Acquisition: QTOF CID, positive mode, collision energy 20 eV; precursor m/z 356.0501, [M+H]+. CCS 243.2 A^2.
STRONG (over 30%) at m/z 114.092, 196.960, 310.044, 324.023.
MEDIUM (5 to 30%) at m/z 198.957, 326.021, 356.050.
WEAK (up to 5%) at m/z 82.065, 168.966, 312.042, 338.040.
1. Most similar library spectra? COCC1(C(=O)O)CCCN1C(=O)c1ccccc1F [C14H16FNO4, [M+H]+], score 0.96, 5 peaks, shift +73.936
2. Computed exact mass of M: 355.0419
3. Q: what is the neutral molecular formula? C15H18BrNO4
4. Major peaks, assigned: 324.023 C14H15BrNO3+, 196.960 C8H6BrO+, 114.092 C6H12NO+
5. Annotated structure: COCC1(C(=O)O)CCCN1C(=O)c1ccc(C)c(Br)c1
